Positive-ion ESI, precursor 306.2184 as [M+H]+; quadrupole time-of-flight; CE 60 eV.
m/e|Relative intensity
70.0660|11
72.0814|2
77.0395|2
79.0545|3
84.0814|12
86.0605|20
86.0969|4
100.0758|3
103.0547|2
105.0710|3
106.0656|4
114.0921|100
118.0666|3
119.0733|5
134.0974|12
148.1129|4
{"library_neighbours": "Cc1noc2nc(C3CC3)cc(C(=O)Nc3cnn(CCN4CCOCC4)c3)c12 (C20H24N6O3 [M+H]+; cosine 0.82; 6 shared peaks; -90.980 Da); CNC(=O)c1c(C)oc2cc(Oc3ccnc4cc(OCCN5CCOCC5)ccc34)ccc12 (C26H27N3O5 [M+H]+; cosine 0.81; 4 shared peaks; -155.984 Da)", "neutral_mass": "305.2103", "formula": "C17H27N3O2", "fragments": "134.0974 C9H12N+, 114.0921 C6H12NO+, 86.0605 C4H8NO+", "smiles": "CCc1cccc(NC(=O)CN(C)CCN2CCOCC2)c1"}
